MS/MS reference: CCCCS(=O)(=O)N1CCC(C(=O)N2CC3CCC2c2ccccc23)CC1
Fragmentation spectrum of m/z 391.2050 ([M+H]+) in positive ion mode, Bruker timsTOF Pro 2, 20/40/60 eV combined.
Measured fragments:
abundant (over 30%): 391.2056; 143.0861 | less abundant (5 to 30%): 232.1008; 204.1059; 160.1129; 150.0589; 128.0625; 84.0808
CCS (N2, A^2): 197.0
